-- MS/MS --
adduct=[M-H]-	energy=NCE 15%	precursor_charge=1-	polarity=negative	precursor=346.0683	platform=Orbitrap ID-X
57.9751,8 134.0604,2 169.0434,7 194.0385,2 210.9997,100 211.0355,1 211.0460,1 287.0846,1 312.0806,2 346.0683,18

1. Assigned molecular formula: C16H17N3O2S2
2. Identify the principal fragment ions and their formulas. 210.9997 C8H7N2OS2-, 169.0434 C7H9N2OS-, 57.9751 CNS-
3. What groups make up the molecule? amide, benzene ring, thiophene
4. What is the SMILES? Cc1ccccc1C(=O)NC(=S)Nc1sc(C)c(C)c1C(N)=O
